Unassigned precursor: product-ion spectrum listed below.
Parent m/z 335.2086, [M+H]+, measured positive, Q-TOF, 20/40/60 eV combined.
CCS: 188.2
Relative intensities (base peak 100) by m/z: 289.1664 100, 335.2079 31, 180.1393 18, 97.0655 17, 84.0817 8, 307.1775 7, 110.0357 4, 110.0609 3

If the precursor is [M+H]+, then M = 335.2086 - 1.0073 = 334.2013 Da.
Only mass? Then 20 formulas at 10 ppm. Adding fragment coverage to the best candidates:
C10H26N10OS +0.4 ppm, 100%
C14H27FN4O4 -0.9 ppm, 100%
C17H26N4O3 +2.5 ppm, 100%
Tie-break: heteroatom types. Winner C17H26N4O3 (+2.5 ppm, RDBE 7); runner-up C10H26N10OS needs more element kinds.
Diagnostic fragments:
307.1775 C15H23N4O3+, loss of ethylene (C2H4)
289.1664 C15H21N4O2+, loss of ethanol (C2H6O)
180.1393 C11H18NO+, loss of C6H9N3O2
110.0357 C4H4N3O+, loss of C13H23NO2
97.0655 C6H9O+, loss of C11H18N4O2
84.0817 C5H10N+, loss of C12H17N3O3; tetrahydropyridinium (piperidine type)
Which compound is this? rac-ethyl 5-amino-1-{1-[(1R,2R)-2-ethylcyclopropanecarbonyl]piperidin-4-yl}-1H-imidazole-4-carboxylate, C17H26N4O3, SMILES CCOC(=O)c1ncn(C2CCN(C(=O)C3CC3CC)CC2)c1N.
